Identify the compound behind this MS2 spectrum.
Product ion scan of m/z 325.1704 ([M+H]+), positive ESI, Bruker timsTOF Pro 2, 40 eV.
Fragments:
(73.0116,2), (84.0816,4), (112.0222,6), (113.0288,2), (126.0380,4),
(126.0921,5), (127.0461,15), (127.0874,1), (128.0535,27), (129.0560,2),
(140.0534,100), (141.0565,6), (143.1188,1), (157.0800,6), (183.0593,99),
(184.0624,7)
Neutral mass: 324.1620
Annotated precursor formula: C15H25N4O2S+
MS2 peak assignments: 183.0593 C8H11N2OS+; 140.0534 C7H10NS+; 128.0535 C6H10NS+
Write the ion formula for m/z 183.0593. C8H11N2OS+
For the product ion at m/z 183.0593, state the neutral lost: C7H14N2O
Substructure-indicative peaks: 84.0816 = tetrahydropyridinium (piperidine type)
What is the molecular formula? C15H24N4O2S
Index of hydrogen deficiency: 6
Substructure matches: amide; urea; piperidine; thiazole
Proposed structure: CC(=O)N1CCC(NC(=O)NCC(C)c2nc(C)cs2)CC1
